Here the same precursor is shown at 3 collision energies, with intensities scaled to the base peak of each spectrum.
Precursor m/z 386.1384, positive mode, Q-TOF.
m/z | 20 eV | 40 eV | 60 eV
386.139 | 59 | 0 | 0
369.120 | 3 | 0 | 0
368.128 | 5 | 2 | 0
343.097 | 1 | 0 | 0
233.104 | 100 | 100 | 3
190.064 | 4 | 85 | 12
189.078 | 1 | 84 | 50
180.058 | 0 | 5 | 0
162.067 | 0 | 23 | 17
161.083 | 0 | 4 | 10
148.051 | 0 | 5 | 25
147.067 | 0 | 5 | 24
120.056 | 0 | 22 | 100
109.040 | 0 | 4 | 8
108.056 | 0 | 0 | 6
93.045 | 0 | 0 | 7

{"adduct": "[M+H]+", "fragments": "189.078 C9H9N4O+; 162.067 C8H8N3O+; 148.051 C7H6N3O+; 147.067 C7H7N4+; 120.056 C6H6N3+", "formula": "C19H20ClN5O2", "name": "2-(3-chlorophenyl)-1-[5-methyl-2-(1-methyl-1H-pyrazol-4-yl)-1,3-oxazole-4-carbonyl]piperazine", "smiles": "Cc1oc(-c2cnn(C)c2)nc1C(=O)N1CCNCC1c1cccc(Cl)c1"}
